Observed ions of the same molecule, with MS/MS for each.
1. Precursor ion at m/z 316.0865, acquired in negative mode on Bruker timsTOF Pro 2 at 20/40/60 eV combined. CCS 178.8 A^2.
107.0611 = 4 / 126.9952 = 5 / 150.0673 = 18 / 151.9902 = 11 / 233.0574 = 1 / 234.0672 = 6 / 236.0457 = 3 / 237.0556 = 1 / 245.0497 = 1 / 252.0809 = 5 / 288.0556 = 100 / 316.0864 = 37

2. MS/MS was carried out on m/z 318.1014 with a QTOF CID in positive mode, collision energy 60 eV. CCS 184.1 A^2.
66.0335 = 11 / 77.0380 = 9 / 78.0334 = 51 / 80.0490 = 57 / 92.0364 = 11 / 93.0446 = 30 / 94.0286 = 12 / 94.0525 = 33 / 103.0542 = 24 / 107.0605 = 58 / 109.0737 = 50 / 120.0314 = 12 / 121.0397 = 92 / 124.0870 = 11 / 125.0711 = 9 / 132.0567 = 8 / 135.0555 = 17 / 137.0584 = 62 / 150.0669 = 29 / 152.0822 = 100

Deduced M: 317.0938 from 316.0865 as [M-H]-, 317.0941 from 318.1014 as [M+H]+.
{"formula": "C16H16ClN3O2", "fragments": "from the [M+H]+ precursor, 152.0822 C7H10N3O+; 121.0397 C6H5N2O+; 107.0605 C6H7N2+; 80.0490 C5H6N+; 78.0334 C5H4N+", "smiles": "O=C(NC1CCOc2c(Cl)cccc21)c1ccnc(NC)c1", "name": "N-(8-chloro-3,4-dihydro-2H-1-benzopyran-4-yl)-2-(methylamino)pyridine-4-carboxamide"}
